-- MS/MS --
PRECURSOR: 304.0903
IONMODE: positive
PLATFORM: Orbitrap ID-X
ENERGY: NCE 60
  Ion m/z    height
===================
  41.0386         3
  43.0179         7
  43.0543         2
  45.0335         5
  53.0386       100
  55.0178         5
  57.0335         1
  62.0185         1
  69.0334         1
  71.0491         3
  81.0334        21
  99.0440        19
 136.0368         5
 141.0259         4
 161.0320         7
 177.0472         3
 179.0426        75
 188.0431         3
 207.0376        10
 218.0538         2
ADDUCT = [M+H]+
CANDIDATE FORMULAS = C12H12F3N3O3 (-0.2 ppm), C10H23ClNO3PS (+1.8 ppm), C16H15FNO2P (+1.9 ppm), C14H16ClF2NO2 (-2.4 ppm), C7H13ClF3N7O (+2.6 ppm); 24 CHNOPSFCl formulas within 5 ppm
FORMULA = C12H12F3N3O3
FRAGMENTS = 99.0440 C5H7O2+, 81.0334 C5H5O+, 53.0386 C4H5+
RDBE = 7
SMILES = Cc1cc(C(F)(F)F)nc(C(=O)NCC2(C(=O)O)CC2)n1
